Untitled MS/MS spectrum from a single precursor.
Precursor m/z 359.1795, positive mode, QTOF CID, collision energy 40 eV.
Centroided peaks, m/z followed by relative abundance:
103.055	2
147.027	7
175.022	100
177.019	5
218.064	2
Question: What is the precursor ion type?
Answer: [M+H]+
Question: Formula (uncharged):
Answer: C20H26N2O2S
Question: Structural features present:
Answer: amide, tertiary amine, benzene ring, piperazine, thiophene
Question: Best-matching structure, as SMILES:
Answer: C1CN(C(=O)c2cc3cc(C)ccc3s2)C(C)CN1C1CCOCC1
Question: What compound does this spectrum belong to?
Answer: (2R)-2-methyl-1-(5-methyl-1-benzothiophene-2-carbonyl)-4-(oxan-4-yl)piperazine
